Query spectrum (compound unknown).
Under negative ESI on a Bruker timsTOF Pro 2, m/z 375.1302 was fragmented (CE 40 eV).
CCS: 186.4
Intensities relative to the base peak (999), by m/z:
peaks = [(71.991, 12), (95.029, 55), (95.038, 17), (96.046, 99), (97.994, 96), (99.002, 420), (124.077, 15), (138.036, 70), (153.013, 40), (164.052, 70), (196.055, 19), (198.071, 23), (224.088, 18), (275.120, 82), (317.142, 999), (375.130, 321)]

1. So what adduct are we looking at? [M-H]-
2. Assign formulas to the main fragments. 99.002 C3H3N2S-; 97.994 C3H2N2S-; 96.046 C5H6NO-
3. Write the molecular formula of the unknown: C18H21FN4O2S
4. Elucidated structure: CC(C(=O)Nc1nccs1)N1CCCN(C(=O)c2ccc(F)cc2)CC1
